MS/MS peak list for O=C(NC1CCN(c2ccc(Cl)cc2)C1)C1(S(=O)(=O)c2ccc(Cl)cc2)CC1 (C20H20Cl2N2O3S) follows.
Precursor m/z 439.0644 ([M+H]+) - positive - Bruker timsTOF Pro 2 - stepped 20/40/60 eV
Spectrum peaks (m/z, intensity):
Abundant [over 30%] | 439.065 180.058 138.995
Less abundant [5 to 30%] | 111.000 138.011 140.027 242.988 178.042
Ion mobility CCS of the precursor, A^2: 204.1
